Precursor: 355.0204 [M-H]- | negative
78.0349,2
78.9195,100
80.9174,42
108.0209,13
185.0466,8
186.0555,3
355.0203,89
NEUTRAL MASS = 356.0273
FORMULA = C16H13BrN4O
FRAGMENTS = 185.0466 C9H5N4O-, 108.0209 C4H2N3O-, 78.9195 Br-
DIAGNOSTIC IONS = 78.9195 = bromide
SMILES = c1(NC(=O)c2cccnc2)ccnn1Cc1ccccc1Br
INSTRUMENT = Bruker timsTOF Pro 2
COLLISION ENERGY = 20/40/60 eV combined
CCS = 173.5
